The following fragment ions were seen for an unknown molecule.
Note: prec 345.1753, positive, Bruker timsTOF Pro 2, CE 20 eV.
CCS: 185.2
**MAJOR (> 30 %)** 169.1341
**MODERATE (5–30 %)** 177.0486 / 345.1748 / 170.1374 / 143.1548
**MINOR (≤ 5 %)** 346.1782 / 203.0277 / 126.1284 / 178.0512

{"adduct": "[M+H]+", "formula": "C18H24N4OS", "groups": "tertiary amine, urea, benzene ring, piperidine, thiazole", "smiles": "CC(CN1CCCCC1)NC(=O)Nc1nc(-c2ccccc2)cs1"}
